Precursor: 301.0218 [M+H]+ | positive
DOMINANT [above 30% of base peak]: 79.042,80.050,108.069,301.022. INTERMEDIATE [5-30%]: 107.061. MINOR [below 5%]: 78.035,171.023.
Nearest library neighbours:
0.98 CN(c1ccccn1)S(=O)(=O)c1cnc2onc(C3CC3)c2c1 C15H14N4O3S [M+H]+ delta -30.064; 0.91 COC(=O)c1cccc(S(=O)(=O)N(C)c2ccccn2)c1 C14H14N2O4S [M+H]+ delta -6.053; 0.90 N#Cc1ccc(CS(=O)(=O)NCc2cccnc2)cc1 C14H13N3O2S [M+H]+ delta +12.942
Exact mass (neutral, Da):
300.0136
Which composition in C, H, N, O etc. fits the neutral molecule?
C12H10ClFN2O2S
What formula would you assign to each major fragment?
108.069 C6H8N2+; 107.061 C6H7N2+; 80.050 C5H6N+; 79.042 C5H5N+
Which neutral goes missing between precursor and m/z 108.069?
C6H3ClFO2S
Detected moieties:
sulfonamide; benzene ring; pyridine; aryl fluoride; aryl chloride
2D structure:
CN(c1ccccn1)S(=O)(=O)c1ccc(F)cc1Cl
What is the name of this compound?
2-chloro-4-fluoro-N-methyl-N-(pyridin-2-yl)benzene-1-sulfonamide
Which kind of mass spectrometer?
Bruker timsTOF Pro 2
Which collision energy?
20/40/60 eV combined
Collision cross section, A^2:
153.5
